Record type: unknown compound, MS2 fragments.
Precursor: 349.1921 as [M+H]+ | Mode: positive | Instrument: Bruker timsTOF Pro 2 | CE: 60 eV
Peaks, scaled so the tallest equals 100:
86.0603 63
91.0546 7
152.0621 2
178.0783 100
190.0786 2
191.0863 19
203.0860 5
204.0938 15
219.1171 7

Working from [M+H]+: M = 349.1921 - 1.0073 = 348.1848 Da.
Of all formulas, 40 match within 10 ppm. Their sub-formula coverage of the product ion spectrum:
C22H24N2O2 +3.0 ppm, 100%
C15H21FN8O +7.4 ppm, 91%
C27H24 -8.6 ppm, 71%
C22H24N2O2 is favoured by the fragmentation data (+3.0 ppm; RDBE 12).
Fragments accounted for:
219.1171 C17H15+, loss of C5H10N2O2
204.0938 C16H12+, loss of C6H13N2O2
203.0860 C16H11+, loss of C6H14N2O2
191.0863 C15H11+, loss of C7H14N2O2
178.0783 C14H10+, loss of C8H15N2O2
91.0546 C7H7+, loss of C15H18N2O2; benzyl/tropylium
86.0603 C4H8NO+, loss of C18H17NO
Substructures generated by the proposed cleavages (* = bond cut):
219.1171 *CC1CC2c3ccccc3C1c1ccccc12
204.0938 *C1CC2c3ccccc3C1c1ccccc12
203.0860 *C1CC2c3ccccc3C1c1ccccc12
191.0863 *CC1c2ccccc2C(*)c2ccccc21
Annotation: O=C(NCC1CC2c3ccccc3C1c1ccccc12)C1COCCN1, C22H24N2O2
